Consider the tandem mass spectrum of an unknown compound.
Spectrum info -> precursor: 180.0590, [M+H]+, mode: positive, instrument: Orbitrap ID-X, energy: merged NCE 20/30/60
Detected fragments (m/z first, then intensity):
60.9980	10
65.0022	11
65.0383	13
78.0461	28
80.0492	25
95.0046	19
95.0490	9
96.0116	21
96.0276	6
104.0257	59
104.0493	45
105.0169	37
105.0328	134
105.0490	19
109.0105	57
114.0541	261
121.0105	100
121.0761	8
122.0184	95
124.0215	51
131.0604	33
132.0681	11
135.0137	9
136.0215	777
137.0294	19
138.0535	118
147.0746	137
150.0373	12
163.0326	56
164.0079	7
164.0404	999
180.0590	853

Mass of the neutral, [M+H]+ basis: 180.0590 - 1.0073 = 179.0517 Da
3 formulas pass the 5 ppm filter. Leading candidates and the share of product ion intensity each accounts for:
C8H9N3S 0.0 ppm, 74%
C7H11ClFNO +2.3 ppm, 33%
C6H11FNO2P +3.2 ppm, 4%
C8H9N3S was retained as the molecular formula: 0.0 ppm, RDBE 6, best fragment agreement.
Peak-by-peak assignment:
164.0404 C8H8N2S+, loss of H2N
163.0326 C8H7N2S+, loss of ammonia (H3N)
Each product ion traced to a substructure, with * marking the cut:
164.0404 *N=c1sc2ccccc2n1C
163.0326 *N=c1sc2ccccc2n1C
Top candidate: Besthorn's hydrazone, C8H9N3S, SMILES Cn1c(=NN)sc2ccccc21
